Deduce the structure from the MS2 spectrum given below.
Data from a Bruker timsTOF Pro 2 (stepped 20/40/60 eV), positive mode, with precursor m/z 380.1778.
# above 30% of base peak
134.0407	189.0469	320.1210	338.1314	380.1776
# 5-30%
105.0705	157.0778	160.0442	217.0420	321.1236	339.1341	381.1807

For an [M+H]+ ion, the uncharged species has mass 380.1778 - 1.0073 = 379.1705 Da.
Accurate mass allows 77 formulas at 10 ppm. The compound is C22H22FN3O2 (+2.4 ppm, 13 rings plus double bonds).
MS2 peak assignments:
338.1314 C19H17FN3O2+, loss of propene (C3H6)
320.1210 C19H15FN3O+, loss of C3H8O
217.0420 C11H6FN2O2+, loss of C11H17N
189.0469 C10H6FN2O+, loss of C12H17NO
160.0442 C9H5FN2+, loss of C13H18NO2
Parts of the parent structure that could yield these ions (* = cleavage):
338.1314 *N(C(=O)c1nn(-c2ccc(F)cc2)ccc1=O)c1ccc(CC)cc1
217.0420 *C(=O)c1nn(-c2ccc(F)cc2)ccc1=O
189.0469 *c1nn(-c2ccc(F)cc2)ccc1=O
Conclusion: N-(4-ethylphenyl)-1-(4-fluorophenyl)-4-oxo-N-(propan-2-yl)-1,4-dihydropyridazine-3-carboxamide, C22H22FN3O2, CCc1ccc(N(C(=O)c2nn(-c3ccc(F)cc3)ccc2=O)C(C)C)cc1.
